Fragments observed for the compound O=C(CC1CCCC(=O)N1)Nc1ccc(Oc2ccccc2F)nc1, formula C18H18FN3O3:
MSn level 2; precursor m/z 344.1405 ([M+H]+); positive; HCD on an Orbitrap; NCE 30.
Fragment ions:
70.0650	2.3 = C4H8N+
98.0599	98.3 = C5H8NO+
140.0706	9.2 = C7H10NO2+
205.0773	100.0 = C11H10FN2O+
229.0775	3.0 = C13H10FN2O+
247.0880	52.0 = C13H12FN2O2+
344.1405	8.6 = C18H19FN3O3+
